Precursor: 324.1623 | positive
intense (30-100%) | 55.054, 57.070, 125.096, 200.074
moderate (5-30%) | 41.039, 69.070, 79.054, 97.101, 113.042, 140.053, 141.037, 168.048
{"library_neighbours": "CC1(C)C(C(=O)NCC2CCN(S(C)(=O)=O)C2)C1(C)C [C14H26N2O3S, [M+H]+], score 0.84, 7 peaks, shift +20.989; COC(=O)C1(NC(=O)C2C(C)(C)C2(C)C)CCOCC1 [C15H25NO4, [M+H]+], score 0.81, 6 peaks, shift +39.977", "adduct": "[M+H]+", "neutral_mass": "323.1555", "candidate_formulas": "C18H18FN5 (+1.2 ppm), C17H25NO3S (-1.5 ppm), C14H23F2NO5 (+1.8 ppm); 12 CHNOPSFCl formulas within 5 ppm", "formula": "C17H25NO3S", "groups": "ester, amide, methoxy, thiophene", "smiles": "CCc1c(C)sc(NC(=O)C2C(C)(C)C2(C)C)c1C(=O)OC", "instrument": "Orbitrap ID-X, MSn scans merged into one pseudo-MS2", "collision_energy": "merged NCE 15/20/40/60"}
